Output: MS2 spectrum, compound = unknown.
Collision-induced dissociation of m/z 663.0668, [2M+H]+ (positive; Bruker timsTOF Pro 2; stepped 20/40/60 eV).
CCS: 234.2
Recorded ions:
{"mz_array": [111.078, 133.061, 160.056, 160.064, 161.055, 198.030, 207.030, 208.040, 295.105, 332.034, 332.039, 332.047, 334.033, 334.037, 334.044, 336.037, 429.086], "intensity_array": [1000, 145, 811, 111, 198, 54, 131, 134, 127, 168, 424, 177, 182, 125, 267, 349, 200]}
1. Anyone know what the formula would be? C13H15Cl2N3OS
2. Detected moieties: benzene ring, aryl chloride
3. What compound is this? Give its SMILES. n1(C)c(C)nnc1CS(=O)C(C)c1ccc(Cl)c(Cl)c1
